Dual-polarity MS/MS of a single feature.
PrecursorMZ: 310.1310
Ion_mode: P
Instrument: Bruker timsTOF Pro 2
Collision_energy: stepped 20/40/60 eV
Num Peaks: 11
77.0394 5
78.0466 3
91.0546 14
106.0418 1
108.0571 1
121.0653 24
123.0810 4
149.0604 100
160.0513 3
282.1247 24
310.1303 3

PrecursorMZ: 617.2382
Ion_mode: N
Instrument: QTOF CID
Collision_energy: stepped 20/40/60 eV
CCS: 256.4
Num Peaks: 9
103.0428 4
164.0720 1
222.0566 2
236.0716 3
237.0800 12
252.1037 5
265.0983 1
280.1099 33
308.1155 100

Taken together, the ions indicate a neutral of 309.1237 from 310.1310 as [M+H]+; 309.1227 from 617.2382 as [2M-H]-.
formula	C16H15N5O2
fragments	from the [M+H]+ precursor, 149.0604 C9H9O2+, 123.0810 C8H11O+, 121.0653 C8H9O+, 91.0546 C7H7+, 77.0394 C6H5+
smiles	COc1ccc(C(=O)Nc2cccc(-c3nnn[nH]3)c2)c(C)c1
